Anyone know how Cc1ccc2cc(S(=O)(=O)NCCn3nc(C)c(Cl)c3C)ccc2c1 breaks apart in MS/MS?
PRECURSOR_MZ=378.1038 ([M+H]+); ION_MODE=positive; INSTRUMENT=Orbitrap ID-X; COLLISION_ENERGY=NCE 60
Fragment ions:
mz height
115.054 20
129.070 3
131.037 7
141.070 40
143.037 14
159.081 78
161.042 3
169.076 100
170.048 2
171.056 2
189.037 3
